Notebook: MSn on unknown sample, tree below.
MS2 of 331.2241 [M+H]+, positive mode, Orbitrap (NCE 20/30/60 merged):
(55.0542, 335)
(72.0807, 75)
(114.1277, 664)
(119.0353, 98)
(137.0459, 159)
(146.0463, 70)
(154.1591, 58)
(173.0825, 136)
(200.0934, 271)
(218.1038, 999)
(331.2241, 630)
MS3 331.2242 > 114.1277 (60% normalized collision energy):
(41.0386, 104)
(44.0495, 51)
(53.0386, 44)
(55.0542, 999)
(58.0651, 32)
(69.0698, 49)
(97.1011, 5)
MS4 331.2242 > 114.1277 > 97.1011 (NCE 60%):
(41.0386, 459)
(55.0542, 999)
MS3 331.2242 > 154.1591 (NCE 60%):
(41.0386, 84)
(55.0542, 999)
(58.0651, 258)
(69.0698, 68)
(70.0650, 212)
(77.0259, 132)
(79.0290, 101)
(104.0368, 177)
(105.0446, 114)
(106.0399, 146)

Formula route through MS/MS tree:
C17H27N6O+ -(C10H11N5O)-> C7H16N+ -(H3N)-> C7H13+
C17H27N6O+ -(C7H7N5O)-> C10H20N+
Which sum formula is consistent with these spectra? C17H26N6O
Best-matching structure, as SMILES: CC1CC(C)CN(C(C)(C)CNC(=O)c2ncnc3nc[nH]c23)C1
